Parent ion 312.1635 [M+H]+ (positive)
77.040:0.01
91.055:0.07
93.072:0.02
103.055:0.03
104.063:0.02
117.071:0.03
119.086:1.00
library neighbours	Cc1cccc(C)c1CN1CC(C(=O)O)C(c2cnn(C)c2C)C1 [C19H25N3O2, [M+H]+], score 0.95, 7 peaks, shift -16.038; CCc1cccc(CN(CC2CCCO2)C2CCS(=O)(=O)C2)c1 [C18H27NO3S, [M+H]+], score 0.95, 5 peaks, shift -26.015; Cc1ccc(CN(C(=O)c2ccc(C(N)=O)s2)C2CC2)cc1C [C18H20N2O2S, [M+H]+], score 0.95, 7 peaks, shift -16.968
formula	C16H25NO3S
fragments	119.086 C9H11+; 91.055 C7H7+
smiles	Cc1cc(C)cc(CN(C)CC2(O)CCS(=O)(=O)CC2)c1
instrument	Bruker timsTOF Pro 2
collision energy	40 eV
ccs	175.4
